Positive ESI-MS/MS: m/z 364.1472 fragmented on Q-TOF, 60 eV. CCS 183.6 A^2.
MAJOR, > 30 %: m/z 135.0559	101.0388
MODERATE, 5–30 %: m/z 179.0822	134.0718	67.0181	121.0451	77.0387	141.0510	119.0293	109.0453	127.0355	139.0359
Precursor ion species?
[M+H]+
Composition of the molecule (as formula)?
C18H19F2N3O3
Major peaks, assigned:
141.0510 C8H7F2+; 134.0718 C7H8N3+; 121.0451 C8H6F+; 119.0293 C8H4F+; 77.0387 C6H5+
Neutral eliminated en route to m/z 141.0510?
C10H13N3O3
Suggested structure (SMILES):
CC1Cc2c(C(=O)NC3(c4c(F)cccc4F)COC3)n[nH]c2C(C)O1
